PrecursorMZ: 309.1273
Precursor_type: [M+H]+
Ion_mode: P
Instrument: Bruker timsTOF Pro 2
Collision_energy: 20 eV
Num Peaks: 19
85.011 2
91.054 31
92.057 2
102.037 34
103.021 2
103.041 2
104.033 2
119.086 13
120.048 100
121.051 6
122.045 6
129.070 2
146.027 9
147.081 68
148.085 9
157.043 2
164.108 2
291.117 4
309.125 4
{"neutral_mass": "308.1195", "precursor_ion": "C15H21N2O3S+", "fragments": "291.117 C15H19N2O2S+, 147.081 C10H11O+, 146.027 C5H8NO2S+, 120.048 C4H10NOS+, 119.086 C9H11+, 102.037 C4H8NS+, 91.054 C7H7+", "neutral_losses": "H2O (water) to 291.117", "diagnostic_ions": "91.054 = benzyl/tropylium", "formula": "C15H20N2O3S", "rdbe": "7", "groups": "urea; benzene ring", "smiles": "c1cccc(CNC(=O)NC2CCS(=O)C2)c1OCC=C", "name": "3-(1-oxo-1lambda4-thiolan-3-yl)-1-{[2-(prop-2-en-1-yloxy)phenyl]methyl}urea"}
